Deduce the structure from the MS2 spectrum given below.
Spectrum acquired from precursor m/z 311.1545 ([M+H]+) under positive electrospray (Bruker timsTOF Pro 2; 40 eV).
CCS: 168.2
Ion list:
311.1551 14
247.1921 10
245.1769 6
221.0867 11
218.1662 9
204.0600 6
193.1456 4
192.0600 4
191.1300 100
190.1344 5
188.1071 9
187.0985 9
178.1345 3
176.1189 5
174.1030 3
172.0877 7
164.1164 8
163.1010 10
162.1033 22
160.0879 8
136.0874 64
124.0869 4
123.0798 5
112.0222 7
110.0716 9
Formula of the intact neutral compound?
C14H22N4O2S
What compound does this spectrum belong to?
3-(5-cyclopropyl-1H-1,2,4-triazol-3-yl)-1-[(1-methylcyclopropyl)sulfonyl]piperidine
Best-matching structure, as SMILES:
O=S(=O)(N1CCCC(c2n[nH]c(C3CC3)n2)C1)C1(C)CC1
